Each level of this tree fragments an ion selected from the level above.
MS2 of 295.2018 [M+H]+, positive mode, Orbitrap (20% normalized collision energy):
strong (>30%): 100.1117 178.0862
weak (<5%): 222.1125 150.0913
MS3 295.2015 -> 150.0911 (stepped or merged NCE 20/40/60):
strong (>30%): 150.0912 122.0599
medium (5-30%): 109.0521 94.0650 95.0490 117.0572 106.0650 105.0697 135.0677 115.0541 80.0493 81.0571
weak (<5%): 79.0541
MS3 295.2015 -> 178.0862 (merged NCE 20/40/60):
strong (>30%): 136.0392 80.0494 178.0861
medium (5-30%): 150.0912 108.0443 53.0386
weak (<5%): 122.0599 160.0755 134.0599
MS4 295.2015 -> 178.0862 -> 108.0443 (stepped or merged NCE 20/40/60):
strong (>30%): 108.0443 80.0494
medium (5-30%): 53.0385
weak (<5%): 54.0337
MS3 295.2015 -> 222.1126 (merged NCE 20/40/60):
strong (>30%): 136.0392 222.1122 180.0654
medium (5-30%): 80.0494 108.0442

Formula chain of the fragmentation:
C16H27N2O3+ -(C7H15NO2)-> C9H12NO+
C16H27N2O3+ -(C6H15NO)-> C10H12NO2+ -(C4H6O)-> C6H6NO+
C16H27N2O3+ -(C4H11N)-> C12H16NO3+
FORMULA: C16H26N2O3
SMILES: CCCOc1cc(N)ccc1C(=O)OCCN(CC)CC
NAME: Propoxycaine
